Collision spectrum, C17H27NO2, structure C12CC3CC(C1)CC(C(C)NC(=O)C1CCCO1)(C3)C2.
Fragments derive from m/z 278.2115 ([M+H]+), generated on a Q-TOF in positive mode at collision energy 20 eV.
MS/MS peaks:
MZ & I \\
71.049 & 6 \\
81.070 & 5 \\
116.071 & 43 \\
163.149 & 56 \\
278.212 & 100 \\
